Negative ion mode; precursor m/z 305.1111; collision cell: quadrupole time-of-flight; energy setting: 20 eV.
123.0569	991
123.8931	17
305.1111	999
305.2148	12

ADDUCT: [M-H]-
CANDIDATE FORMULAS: C16H16F2N2O2 (+1.3 ppm), C13H20ClF5 (+3.3 ppm), C19H15FN2O (+5.0 ppm), C11H22F3O4P (-7.9 ppm), C10H21ClF2N2O4 (+8.4 ppm); 40 CHNOPSFCl formulas within 10 ppm
FORMULA: C16H16F2N2O2
SMILES: N#CC1(CC(=O)NC2CCOC2c2ccc(F)c(F)c2)CC1
